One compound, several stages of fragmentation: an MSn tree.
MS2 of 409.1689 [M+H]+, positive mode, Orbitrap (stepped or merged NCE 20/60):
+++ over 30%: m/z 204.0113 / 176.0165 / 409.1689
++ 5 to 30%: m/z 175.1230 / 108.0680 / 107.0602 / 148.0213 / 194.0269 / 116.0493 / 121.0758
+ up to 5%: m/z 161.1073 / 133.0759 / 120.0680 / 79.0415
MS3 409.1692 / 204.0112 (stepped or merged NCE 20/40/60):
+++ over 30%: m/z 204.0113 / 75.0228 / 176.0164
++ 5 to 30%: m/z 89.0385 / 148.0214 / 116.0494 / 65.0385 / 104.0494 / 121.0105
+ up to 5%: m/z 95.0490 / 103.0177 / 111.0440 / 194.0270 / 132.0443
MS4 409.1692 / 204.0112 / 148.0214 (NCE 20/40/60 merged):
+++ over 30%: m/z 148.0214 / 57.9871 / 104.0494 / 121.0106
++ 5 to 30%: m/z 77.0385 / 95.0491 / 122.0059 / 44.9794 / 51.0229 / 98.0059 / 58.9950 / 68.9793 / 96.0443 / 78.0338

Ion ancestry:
C22H25N4O2S+, minus C12H19N3 gives C10H6NO2S+, minus C2O2 gives C8H6NS+
Based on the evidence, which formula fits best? C22H24N4O2S. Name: N-methyl-N-{[1-(pyridin-4-yl)piperidin-4-yl]methyl}-3-(1,3-thiazol-2-yloxy)benzamide. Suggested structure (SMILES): CN(CC1CCN(c2ccncc2)CC1)C(=O)c1cccc(Oc2nccs2)c1.
